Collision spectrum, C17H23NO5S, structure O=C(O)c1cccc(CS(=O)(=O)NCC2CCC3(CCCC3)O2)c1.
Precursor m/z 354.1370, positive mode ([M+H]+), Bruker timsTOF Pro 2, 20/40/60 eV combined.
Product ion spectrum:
77.0392 8 C6H5+
79.0548 7 C6H7+
91.0543 4 C7H7+
93.0702 4 C7H9+
95.0858 2 C7H11+
107.0494 6 C7H7O+
121.1016 8 C9H13+
135.0445 100 C8H7O2+
136.1125 2 C9H14N+
138.1281 3 C9H16N+
190.0870 3
272.1651 10
290.1757 21
CCS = 178.4
